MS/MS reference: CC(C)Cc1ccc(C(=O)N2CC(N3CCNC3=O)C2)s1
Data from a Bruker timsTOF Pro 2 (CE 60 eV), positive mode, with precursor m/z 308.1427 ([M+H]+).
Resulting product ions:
(70.0292 m/z, 4)
(80.0504 m/z, 5)
(82.0658 m/z, 12)
(96.0034 m/z, 71)
(97.0109 m/z, 49)
(99.0558 m/z, 32)
(110.9902 m/z, 6)
(113.0718 m/z, 4)
(123.0130 m/z, 3)
(123.9985 m/z, 44)
(125.0063 m/z, 100)
(125.0710 m/z, 18)
(139.0597 m/z, 3)
(143.0824 m/z, 5)
(166.0689 m/z, 3)
(167.0531 m/z, 50)
Collision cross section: 173.4
